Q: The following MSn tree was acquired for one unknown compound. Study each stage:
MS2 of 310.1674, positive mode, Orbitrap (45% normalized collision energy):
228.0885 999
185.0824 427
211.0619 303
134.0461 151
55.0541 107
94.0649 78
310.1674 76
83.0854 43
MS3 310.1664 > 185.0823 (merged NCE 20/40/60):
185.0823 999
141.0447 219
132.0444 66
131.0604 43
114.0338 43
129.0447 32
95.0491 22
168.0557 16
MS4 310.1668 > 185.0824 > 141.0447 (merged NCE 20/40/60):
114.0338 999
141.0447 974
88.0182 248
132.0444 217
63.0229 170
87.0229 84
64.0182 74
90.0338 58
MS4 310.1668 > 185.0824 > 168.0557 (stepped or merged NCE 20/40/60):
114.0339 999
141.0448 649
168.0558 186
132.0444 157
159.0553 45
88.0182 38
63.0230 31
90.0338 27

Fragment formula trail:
C17H20N5O+ -(C7H11NO)-> C10H9N4+ -(CH4N2)-> C9H5N2+
C17H20N5O+ -(C7H11NO)-> C10H9N4+ -(H3N)-> C10H6N3+
- Determine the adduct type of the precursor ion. [M+H]+
- What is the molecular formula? C17H19N5O
- Output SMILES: c1ccc(Oc2nc(NC3CCCCC3)c3[nH]cnc3n2)cc1
